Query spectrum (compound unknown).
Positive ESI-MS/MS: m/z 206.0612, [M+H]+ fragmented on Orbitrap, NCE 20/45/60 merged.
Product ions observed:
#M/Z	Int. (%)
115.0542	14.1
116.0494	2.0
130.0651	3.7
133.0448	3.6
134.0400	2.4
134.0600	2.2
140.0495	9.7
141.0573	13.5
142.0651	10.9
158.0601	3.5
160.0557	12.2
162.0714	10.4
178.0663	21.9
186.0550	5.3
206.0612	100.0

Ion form [M+H]+; neutral M computed as 206.0612 - 1.0073 = 205.0539.
Candidates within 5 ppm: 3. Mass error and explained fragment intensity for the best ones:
C11H8FNO2 +0.1 ppm, 100%
C6H9ClFN5 +4.3 ppm, 50%
C6H11F4NS -4.4 ppm, 0%
No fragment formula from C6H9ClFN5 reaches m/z 178.0663, yet C11H8FNO2 explains it as C10H9FNO+.
Formula C11H8FNO2 matches the most product ion signal (+0.1 ppm, 8 rings plus double bonds).
Subformula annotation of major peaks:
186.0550 C11H8NO2+, loss of hydrogen fluoride (FH)
178.0663 C10H9FNO+, loss of carbon monoxide (CO)
162.0714 C10H9FN+, loss of carbon dioxide (CO2)
160.0557 C10H7FN+, loss of formic acid (or H2O + CO) (CH2O2)
142.0651 C10H8N+, loss of CHFO2
141.0573 C10H7N+, loss of CH2FO2
140.0495 C10H6N+, loss of CH3FO2
Our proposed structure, c1(C(=O)O)cnc2c(F)cc(C)cc2c1, matches the formula C11H8FNO2.
